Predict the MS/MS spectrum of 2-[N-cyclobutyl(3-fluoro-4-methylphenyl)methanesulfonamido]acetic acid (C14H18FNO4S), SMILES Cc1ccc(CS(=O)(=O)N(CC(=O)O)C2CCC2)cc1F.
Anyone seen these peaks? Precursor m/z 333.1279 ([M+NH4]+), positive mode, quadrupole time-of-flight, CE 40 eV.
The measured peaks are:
103.054(13)(C8H7+) 123.051(36) 123.062(100)(C8H8F+) 124.063(99)
